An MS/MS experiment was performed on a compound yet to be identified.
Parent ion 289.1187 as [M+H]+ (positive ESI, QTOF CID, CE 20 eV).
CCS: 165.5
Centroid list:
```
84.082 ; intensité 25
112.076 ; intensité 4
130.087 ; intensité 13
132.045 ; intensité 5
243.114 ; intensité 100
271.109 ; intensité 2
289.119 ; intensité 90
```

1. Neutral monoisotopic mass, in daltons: 288.1110
2. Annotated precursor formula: C15H17N2O4+
3. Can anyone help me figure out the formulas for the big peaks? 243.114 C14H15N2O2+, 132.045 C8H6NO+, 130.087 C6H12NO2+, 112.076 C6H10NO+, 84.082 C5H10N+
4. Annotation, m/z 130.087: C6H12NO2+
5. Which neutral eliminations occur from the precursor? CH2O2 (formic acid (or H2O + CO)) to 243.114
6. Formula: C15H16N2O4
7. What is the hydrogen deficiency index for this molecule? 9
8. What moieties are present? carboxylic acid, amide, benzene ring, pyrrolidine
9. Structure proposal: c12ccccc1c(CC(=O)N1CCC(C)(C(=O)O)C1)no2
